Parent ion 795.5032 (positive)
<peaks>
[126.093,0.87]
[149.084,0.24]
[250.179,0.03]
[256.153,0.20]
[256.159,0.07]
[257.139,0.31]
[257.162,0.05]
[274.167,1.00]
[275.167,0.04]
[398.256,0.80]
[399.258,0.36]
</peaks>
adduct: [2M+H]+
formula: C22H31N5O2
fragments: 398.256 C22H32N5O2+; 274.167 C14H20N5O+; 257.139 C14H17N4O+; 149.084 C7H9N4+; 126.093 C7H12NO+
smiles: Cc1n[nH]c2ncc(NC(=O)C3CCC(NC(=O)CC4CCCCC4)CC3)cc12
instrument: Bruker timsTOF Pro 2
collision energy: 60 eV
ccs: 284.6
